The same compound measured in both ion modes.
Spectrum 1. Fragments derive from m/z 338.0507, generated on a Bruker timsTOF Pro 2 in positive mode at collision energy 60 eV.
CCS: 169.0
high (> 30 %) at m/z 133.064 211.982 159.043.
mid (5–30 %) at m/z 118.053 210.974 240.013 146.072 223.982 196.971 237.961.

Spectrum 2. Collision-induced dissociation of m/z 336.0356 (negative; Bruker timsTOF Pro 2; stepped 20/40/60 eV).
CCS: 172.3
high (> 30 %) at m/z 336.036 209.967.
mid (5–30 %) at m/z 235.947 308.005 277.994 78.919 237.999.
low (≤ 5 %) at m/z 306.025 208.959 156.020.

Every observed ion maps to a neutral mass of 337.0434 from 338.0507 as [M+H]+, 337.0429 from 336.0356 as [M-H]-.
Formula: C14H16BrN3O2
Fragments: from the [M+H]+ precursor, 240.013 C9H11BrN3+, 237.961 C8H5BrN3O+, 223.982 C8H7BrN3+, 211.982 C7H7BrN3+, 196.971 C7H6BrN2+
Smiles: O1CCC(C(=O)Nc2nc3ccc(Br)cc3n2CC)C1
